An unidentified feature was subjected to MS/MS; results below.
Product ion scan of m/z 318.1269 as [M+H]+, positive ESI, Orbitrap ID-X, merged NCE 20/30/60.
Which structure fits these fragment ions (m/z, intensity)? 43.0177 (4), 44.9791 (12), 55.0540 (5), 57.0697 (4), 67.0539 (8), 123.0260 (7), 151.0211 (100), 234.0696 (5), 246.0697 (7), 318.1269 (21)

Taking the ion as [M+H]+, the neutral mass is 318.1269 - 1.0073 = 317.1196 Da.
formula_candidates=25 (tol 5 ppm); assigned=C16H19N3O2S; error=-0.5 ppm; rdbe=9
Main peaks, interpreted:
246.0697 C12H12N3OS+, loss of C4H8O
234.0696 C11H12N3OS+, loss of C5H8O
151.0211 C8H7OS+, loss of C8H13N3O
123.0260 C7H7S+, loss of C9H13N3O2
67.0539 C5H7+, loss of C11H13N3O2S
55.0540 C4H7+, loss of C12H13N3O2S
44.9791 CHS+, loss of C15H19N3O2
Fragment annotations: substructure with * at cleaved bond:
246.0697 *C(*)n1cc(NC(=O)c2ccccc2SC)cn1
234.0696 *n1cc(NC(=O)c2ccccc2SC)cn1
151.0211 *C(=O)c1ccccc1SC
123.0260 *c1ccccc1SC
Formula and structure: C16H19N3O2S; CSc1ccccc1C(=O)Nc1cnn(C2CCOCC2)c1
